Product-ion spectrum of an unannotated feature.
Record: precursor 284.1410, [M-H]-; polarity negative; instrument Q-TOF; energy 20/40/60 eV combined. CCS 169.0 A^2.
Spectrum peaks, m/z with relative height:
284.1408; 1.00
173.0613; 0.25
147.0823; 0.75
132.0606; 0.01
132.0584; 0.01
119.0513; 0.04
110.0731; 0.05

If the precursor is [M-H]-, then M = 284.1410 + 1.0073 = 285.1483 Da.
Formula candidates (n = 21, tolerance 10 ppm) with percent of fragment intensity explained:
C9H19N9S -0.5 ppm, 100%
C11H22F3N3S -1.3 ppm, 99%
C7H21FN7O2P +1.5 ppm, 100%
C16H19N3O2 +1.9 ppm, 99%
C11H20ClN7 +4.9 ppm, 99%
Explained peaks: C16H19N3O2 ties C9H19N9S. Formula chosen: C16H19N3O2 (+1.9 ppm, RDBE 9).
Proposed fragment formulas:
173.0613 C11H9O2-, loss of C5H9N3
147.0823 C10H11O-, loss of C6H7N3O
119.0513 C8H7O-, loss of C8H11N3O
110.0731 C5H8N3-, loss of C11H10O2
The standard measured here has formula C16H19N3O2 and structure C1(CC(=O)Nc2c(C)n[nH]c2C)CCOc2ccccc21.
